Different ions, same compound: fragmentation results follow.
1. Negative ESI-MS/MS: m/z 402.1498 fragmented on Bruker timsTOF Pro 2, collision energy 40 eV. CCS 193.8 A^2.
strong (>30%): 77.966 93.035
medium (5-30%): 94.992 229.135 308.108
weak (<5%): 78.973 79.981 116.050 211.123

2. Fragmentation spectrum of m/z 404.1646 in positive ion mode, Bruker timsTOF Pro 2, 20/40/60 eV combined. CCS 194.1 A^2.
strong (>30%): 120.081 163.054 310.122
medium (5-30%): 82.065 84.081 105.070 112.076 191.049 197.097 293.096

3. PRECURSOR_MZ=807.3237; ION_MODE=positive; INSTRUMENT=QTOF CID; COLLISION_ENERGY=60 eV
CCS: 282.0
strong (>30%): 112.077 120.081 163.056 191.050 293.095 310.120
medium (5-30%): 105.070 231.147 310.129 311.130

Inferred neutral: 403.1571 from 402.1498 as [M-H]-; 403.1573 from 404.1646 as [M+H]+; 403.1582 from 807.3237 as [2M+H]+
1. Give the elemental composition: C20H25N3O4S
2. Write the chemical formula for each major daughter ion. from the [2M+H]+ precursor, 293.095 C14H17N2O3S+; 231.147 C14H19N2O+; 120.081 C8H10N+; 112.077 C6H10NO+; 105.070 C8H9+
3. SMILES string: C(NC(=O)C1CCN(S(N)(=O)=O)CC1)c1ccccc1COc1ccccc1
